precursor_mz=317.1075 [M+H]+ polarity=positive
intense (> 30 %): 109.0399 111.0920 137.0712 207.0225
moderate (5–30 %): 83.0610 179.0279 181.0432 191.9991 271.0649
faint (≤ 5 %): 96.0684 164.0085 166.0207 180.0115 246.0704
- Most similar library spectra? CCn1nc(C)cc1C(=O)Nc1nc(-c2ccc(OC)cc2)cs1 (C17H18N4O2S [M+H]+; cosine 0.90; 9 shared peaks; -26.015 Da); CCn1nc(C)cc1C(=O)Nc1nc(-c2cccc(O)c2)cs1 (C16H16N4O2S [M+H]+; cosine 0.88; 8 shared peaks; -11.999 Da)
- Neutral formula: C15H16N4O2S
- Note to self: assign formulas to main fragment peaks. 207.0225 C9H7N2O2S+, 137.0712 C7H9N2O+, 109.0399 C5H5N2O+
- What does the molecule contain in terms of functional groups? amide; methoxy; benzene ring; pyrazole; thiazole
- SMILES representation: CCn1nc(C)cc1C(=O)Nc1nc2ccc(OC)cc2s1
- Identity: 1-ethyl-N-(6-methoxy-1,3-benzothiazol-2-yl)-3-methyl-1H-pyrazole-5-carboxamide
- Instrument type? Bruker timsTOF Pro 2
- Which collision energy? 40 eV
- CCS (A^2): 177.5
